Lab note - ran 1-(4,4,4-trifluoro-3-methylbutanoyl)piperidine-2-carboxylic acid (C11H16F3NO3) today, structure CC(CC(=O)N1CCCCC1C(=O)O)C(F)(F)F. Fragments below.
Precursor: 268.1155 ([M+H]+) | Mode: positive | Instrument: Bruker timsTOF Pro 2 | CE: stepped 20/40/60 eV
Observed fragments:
ABUNDANT (over 30%): m/z 84.081 [C5H10N+] / 130.087 [C6H12NO2+] / 222.111 [C10H15F3NO+]
LESS ABUNDANT (5 to 30%): m/z 91.036 [C4H5F2+] / 139.037 [C5H6F3O+]
LOW ABUNDANCE (up to 5%): m/z 71.030 [C4H4F+] / 250.105 [C11H15F3NO2+] / 268.116 [C11H17F3NO3+]
